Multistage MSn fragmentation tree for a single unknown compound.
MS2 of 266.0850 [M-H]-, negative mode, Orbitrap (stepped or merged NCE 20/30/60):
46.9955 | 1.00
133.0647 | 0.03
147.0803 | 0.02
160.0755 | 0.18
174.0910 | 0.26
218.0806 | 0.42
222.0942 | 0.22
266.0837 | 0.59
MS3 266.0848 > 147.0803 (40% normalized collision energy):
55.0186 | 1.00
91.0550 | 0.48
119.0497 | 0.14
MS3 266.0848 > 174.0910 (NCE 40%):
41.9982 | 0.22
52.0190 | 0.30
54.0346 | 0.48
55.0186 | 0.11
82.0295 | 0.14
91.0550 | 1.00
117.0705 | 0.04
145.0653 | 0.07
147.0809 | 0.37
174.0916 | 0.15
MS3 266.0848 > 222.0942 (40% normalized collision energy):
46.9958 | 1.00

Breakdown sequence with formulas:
C13H16NO3S- -(CO2)-> C12H16NOS-
formula: C13H17NO3S
smiles: Cc1ccc(C(=O)NC(CCSC)C(=O)O)cc1
